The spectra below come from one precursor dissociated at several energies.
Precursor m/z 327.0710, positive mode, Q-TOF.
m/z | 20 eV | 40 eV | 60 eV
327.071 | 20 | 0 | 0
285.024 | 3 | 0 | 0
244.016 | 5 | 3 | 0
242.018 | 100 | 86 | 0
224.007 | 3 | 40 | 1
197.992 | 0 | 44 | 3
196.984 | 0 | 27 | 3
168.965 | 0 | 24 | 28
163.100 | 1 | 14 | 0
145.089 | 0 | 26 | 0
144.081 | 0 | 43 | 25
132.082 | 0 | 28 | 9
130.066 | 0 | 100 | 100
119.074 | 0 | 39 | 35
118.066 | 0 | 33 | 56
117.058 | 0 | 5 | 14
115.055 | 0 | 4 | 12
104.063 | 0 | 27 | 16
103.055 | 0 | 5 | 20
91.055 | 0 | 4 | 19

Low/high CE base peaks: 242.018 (C10H13BrNO+) / 130.066 (C9H8N+).
adduct: [M+H]+
fragments: 242.018 C10H13BrNO+, 224.007 C10H11BrN+, 197.992 C8H9BrN+, 196.984 C8H8BrN+, 168.965 C7H6Br+, 163.100 C10H13NO+, 145.089 C10H11N+, 144.081 C10H10N+
formula: C14H19BrN2O2
smiles: CC(C)NC(=O)N1CCOC(c2ccccc2Br)C1
